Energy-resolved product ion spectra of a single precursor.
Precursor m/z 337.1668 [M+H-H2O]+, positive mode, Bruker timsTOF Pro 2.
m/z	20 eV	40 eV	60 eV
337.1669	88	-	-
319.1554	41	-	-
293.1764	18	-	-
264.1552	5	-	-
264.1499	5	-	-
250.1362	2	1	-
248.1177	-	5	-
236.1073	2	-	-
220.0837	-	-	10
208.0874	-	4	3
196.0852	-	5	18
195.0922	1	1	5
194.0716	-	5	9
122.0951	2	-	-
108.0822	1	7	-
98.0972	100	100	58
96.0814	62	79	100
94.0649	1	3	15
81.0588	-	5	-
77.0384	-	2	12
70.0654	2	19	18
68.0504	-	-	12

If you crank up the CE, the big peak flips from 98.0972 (C6H12N+) to 96.0814 (C6H10N+).
FORMULA	C19H22N4O3
SMILES	CN1CCC(Nc2ccccc2NC(=O)c2ccc(C(=O)O)nc2)CC1
NAME	5-({2-[(1-methylpiperidin-4-yl)amino]phenyl}carbamoyl)pyridine-2-carboxylic acid
